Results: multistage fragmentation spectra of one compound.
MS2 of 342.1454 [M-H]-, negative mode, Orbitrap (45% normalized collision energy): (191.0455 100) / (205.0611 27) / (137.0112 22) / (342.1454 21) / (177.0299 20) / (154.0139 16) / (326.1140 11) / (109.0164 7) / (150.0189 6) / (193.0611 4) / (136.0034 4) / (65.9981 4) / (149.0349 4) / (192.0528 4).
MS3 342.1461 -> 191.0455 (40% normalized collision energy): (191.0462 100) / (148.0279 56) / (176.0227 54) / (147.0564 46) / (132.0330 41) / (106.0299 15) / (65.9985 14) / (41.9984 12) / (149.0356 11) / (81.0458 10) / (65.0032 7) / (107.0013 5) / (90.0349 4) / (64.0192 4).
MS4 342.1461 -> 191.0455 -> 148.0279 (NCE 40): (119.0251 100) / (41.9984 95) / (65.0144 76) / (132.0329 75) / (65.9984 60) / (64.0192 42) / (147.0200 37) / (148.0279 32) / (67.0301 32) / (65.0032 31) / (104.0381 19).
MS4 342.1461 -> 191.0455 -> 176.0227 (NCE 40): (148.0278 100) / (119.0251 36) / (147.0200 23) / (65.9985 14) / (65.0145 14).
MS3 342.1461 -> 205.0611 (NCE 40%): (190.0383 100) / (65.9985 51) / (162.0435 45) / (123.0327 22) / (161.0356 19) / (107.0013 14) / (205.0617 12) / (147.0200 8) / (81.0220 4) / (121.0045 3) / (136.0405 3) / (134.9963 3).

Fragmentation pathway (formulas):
C18H20N3O4- -(C9H13NO)-> C9H7N2O3- -(C2H3O)-> C7H4N2O2-
C18H20N3O4- -(C9H13NO)-> C9H7N2O3- -(CH3)-> C8H4N2O3-
C18H20N3O4- -(C8H11NO)-> C10H9N2O3-
Question: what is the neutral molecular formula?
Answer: C18H21N3O4
Question: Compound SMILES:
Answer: COc1cccc(N2CCN(C(=O)c3c[nH]c(=O)cc3OC)CC2)c1
